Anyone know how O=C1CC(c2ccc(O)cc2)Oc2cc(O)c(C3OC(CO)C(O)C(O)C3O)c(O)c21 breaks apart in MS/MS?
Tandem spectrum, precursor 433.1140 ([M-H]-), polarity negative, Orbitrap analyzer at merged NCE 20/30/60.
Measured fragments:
**ABUNDANT [over 30%]** 313.0701 [C17H13O6-] / 119.0500 [C8H7O-]
**LESS ABUNDANT [5 to 30%]** 343.0800 [C18H15O7-] / 125.0240 [C6H5O3-] / 433.1125 [C21H21O10-] / 151.0033 [C7H3O4-] / 193.0135 [C9H5O5-] / 165.0190 [C8H5O4-] / 271.0597 [C15H11O5-] / 163.0034 [C8H3O4-] / 121.0292 [C7H5O2-] / 107.0136 [C6H3O2-] / 149.0241 [C8H5O3-] / 93.0343 [C6H5O-]
**LOW ABUNDANCE [up to 5%]** 137.0241 [C7H5O3-] / 97.0292 [C5H5O2-]
